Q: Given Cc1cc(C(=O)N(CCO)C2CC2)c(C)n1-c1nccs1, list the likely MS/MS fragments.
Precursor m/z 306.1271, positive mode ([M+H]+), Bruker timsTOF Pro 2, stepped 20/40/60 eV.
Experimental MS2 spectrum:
(207.0403) 62
(205.0435) 999 C10H9N2OS+
(177.0484) 118 C9H9N2S+
(164.0167) 35
(150.0376) 51
(136.0219) 42
(133.0762) 45 C8H9N2+
